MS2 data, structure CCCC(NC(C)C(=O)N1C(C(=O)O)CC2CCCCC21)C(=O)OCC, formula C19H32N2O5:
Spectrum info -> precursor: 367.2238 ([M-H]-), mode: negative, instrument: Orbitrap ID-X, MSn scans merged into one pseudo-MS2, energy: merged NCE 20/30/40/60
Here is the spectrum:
Mass: 367.2225; 249.1962; 180.1386; 168.1021; 124.0762; 109.0530; 95.0373
I: 452; 66; 57; 1000; 106; 40; 33
label: C19H31N2O5-; C15H25N2O-; C11H18NO-; C9H14NO2-; C7H10NO-; C6H7NO-; C5H5NO-
